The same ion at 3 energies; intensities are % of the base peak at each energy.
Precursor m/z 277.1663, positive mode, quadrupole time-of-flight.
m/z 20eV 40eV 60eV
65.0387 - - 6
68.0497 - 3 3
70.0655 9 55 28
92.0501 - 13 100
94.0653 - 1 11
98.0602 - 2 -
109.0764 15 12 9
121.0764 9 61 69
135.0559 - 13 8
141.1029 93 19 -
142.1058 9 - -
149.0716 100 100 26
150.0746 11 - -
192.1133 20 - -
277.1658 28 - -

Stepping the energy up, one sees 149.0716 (C8H9N2O+) lose its lead to 92.0501 (C6H6N+).
1. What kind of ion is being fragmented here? [M+H]+
2. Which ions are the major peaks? 192.1133 C10H14N3O+; 149.0716 C8H9N2O+; 141.1029 C7H13N2O+; 135.0559 C7H7N2O+; 121.0764 C7H9N2+; 109.0764 C6H9N2+; 94.0653 C6H8N+; 92.0501 C6H6N+
3. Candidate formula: C14H20N4O2
4. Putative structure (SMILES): C=CCNC(=O)CN(C)CC(=O)Nc1cccc(C)n1
5. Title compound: 2-[methyl({[(6-methylpyridin-2-yl)carbamoyl]methyl})amino]-N-(prop-2-en-1-yl)acetamide
